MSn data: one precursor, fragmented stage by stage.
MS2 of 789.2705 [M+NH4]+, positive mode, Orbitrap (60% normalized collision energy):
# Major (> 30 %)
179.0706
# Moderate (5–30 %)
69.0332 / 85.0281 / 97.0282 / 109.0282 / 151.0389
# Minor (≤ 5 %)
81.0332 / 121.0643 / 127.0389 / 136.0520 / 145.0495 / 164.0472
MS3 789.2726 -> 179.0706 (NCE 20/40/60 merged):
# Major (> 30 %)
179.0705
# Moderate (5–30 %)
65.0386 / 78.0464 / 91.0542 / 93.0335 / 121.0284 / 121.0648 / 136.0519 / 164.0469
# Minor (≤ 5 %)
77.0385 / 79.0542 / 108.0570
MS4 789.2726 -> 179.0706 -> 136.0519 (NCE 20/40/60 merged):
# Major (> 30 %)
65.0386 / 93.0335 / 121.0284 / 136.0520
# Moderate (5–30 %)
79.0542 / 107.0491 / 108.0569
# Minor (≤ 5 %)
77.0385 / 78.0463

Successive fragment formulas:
C37H45N2O17+ -(C27H34N2O14)-> C10H11O3+ -(C2H3O)-> C8H8O2+
Which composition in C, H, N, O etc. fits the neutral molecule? C37H41NO17. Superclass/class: Phenylpropanoids and polyketides > Tannins > Hydrolyzable tannins. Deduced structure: c1c(OC(=O)c2c(C)cc(OC)cc2OC)cc(C)c(C(=O)Oc2cc(C)c(C(=O)NC(C)C(=O)O)c(O)c2)c1OC1OC(CO)C(O)C(O)C1OC(C)=O. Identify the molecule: Amidepsine H.
